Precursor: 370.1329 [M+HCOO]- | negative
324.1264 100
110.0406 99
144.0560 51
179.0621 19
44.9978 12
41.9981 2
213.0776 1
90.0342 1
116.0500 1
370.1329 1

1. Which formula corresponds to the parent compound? C17H16FN5O
2. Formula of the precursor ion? C18H17FN5O3-
3. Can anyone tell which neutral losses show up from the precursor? CH2O2 (formic acid from the adduct) to 324.1264
4. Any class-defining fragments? 41.9981 = cyanate
5. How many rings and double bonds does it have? 12
6. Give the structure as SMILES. O=C(NCCn1ccc(-c2ccccn2)n1)Nc1ccc(F)cc1
7. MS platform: Orbitrap ID-X
8. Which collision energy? merged NCE 15/20/60
